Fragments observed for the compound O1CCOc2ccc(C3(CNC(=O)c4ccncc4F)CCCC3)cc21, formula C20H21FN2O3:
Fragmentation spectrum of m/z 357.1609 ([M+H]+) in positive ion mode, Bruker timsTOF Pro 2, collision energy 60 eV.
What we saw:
71.0298 3
77.0392 6
78.0345 6
91.0548 3
93.0706 3
97.0326 24
98.0405 87
105.0338 3
121.0651 7
123.0446 10
124.0201 3
131.0495 3
141.0464 10
149.0600 100
162.0680 8
203.1068 3
